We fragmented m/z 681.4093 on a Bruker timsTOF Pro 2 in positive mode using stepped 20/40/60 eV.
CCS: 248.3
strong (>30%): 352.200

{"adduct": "[2M+Na]+", "formula": "C19H27N3O2"}
